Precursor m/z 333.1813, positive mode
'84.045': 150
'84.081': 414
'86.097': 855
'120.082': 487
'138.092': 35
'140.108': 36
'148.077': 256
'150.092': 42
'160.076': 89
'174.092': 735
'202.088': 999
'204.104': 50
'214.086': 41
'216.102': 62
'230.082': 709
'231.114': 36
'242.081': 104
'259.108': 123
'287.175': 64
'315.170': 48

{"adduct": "[M+H]+", "candidate_formulas": "C18H24N2O4 (+1.3 ppm), C11H21F5N6 (-2.3 ppm), C15H28ClF3O2 (+3.1 ppm), C14H28F3O3P (+3.6 ppm), C21H26ClF (+10.0 ppm); 36 CHNOPSFCl formulas within 10 ppm", "formula": "C18H24N2O4", "fragments": "230.082 C13H12NO3+, 202.088 C12H12NO2+, 174.092 C11H12NO+, 148.077 C9H10NO+, 120.082 C8H10N+, 86.097 C5H12N+, 84.081 C5H10N+, 84.045 C4H6NO+", "smiles": "Cc1cc(C)c(C(=O)O)cc1NC(=O)C1CC(=O)N(CC(C)C)C1", "instrument": "Bruker timsTOF Pro 2", "collision_energy": "40 eV", "ccs": "183.5"}
